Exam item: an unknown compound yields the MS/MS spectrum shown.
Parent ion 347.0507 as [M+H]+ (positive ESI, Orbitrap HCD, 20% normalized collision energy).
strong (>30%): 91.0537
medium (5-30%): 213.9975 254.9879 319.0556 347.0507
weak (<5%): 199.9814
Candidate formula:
C15H15BrN4O
Suggested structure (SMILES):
O=C1CN(c2ncc(Br)cn2)CCN1Cc1ccccc1
